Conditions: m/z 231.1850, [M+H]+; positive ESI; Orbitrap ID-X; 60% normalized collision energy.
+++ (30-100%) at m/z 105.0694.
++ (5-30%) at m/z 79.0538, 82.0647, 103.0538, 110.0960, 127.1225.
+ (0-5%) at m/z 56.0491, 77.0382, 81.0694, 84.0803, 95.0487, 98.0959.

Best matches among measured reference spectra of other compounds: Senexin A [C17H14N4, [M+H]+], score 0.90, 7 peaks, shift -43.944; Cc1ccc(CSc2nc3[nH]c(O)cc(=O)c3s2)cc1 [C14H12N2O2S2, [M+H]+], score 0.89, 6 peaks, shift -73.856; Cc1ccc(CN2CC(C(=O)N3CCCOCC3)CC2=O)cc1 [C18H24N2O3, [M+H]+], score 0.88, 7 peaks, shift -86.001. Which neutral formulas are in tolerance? C15H22N2 (-2.5 ppm). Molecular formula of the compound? C15H22N2. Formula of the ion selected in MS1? C15H23N2+. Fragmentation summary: 127.1225 C7H15N2+; 110.0960 C7H12N+; 105.0694 C8H9+; 103.0538 C8H7+; 82.0647 C5H8N+; 79.0538 C6H7+. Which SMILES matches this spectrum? CC(NC1CN2CCC1CC2)c1ccccc1.
